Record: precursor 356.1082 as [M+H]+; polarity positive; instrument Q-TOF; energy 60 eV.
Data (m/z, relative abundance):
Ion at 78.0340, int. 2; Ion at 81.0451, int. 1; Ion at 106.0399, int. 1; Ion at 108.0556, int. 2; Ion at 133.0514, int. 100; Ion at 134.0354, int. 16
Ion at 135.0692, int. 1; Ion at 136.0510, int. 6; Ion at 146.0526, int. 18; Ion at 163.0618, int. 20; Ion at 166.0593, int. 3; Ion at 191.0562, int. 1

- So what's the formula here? C13H12F3N7O2
- Structure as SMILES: Cn1nc(C(F)(F)F)cc1NC(=O)Cn1cnc2c(cnn2C)c1=O
